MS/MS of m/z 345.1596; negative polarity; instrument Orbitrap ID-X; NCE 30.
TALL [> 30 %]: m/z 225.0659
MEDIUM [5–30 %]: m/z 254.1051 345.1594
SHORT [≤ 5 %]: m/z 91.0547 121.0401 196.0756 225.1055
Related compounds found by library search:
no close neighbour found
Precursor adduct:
[M-H]-
So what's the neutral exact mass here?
346.1681
What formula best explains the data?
C22H22N2O2
Resolved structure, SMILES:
CCOc1ccc(C(Cc2ccccc2)NC(=O)c2ccncc2)cc1
